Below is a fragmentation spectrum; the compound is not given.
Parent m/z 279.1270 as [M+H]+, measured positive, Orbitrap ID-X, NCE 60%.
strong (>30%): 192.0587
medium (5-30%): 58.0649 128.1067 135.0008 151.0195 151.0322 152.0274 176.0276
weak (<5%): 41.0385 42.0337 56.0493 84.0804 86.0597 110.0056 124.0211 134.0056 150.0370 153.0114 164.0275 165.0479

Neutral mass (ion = [M+H]+): 279.1270 - 1.0073 = 278.1197 Da.
Exam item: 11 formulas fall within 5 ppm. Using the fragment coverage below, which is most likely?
C13H18N4OS -1.5 ppm, 100%
C7H17F3N4O4 -1.7 ppm, 67%
C10H16F2N4O3 +2.4 ppm, 79%
C8H18F4N4S +3.2 ppm, 64%
The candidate C13H18N4OS wins on explained fragment intensity; error -1.5 ppm, RDBE 7.
My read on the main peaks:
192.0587 C9H10N3S+, loss of morpholine (C4H9NO)
176.0276 C8H6N3S+, loss of C5H13NO
152.0274 C6H6N3S+, loss of C7H13NO
151.0195 C6H5N3S+, loss of C7H14NO
135.0008 C6H3N2S+, loss of C7H16N2O
128.1067 C7H14NO+, loss of C6H5N3S
84.0804 C5H10N+, loss of C8H9N3OS
58.0649 C3H8N+, loss of C10H11N3OS
42.0337 C2H4N+, loss of C11H15N3OS
Suggested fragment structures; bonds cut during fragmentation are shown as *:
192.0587 *CC(C)Nc1ncnc2sccc12
176.0276 *C(C)Nc1ncnc2sccc12
152.0274 *Nc1ncnc2sccc12
151.0195 *Nc1ncnc2sccc12
The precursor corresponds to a C13H18N4OS species with structure CC(CN1CCOCC1)Nc1ncnc2sccc12.
